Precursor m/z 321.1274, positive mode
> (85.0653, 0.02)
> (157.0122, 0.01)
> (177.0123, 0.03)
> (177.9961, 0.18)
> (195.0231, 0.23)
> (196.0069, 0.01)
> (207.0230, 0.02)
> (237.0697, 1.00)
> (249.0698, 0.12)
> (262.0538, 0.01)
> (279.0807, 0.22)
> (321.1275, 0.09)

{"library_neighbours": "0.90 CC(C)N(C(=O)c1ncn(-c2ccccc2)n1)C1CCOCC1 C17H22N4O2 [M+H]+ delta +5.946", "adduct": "[M+H]+", "candidate_formulas": "C12H23ClF2O5 (-0.3 ppm), C11H23F3N2OS2 (-0.8 ppm), C16H18ClFN4 (-0.9 ppm), C16H20N2O3S (+2.1 ppm), C13H16N6O4 (-9.9 ppm); 55 CHNOPSFCl formulas within 10 ppm", "formula": "C16H20N2O3S", "smiles": "CC(C)N(C(=O)c1csc(-c2ccoc2)n1)C1CCOCC1", "instrument": "Bruker timsTOF Pro 2", "collision_energy": "20 eV", "ccs": "174.1"}
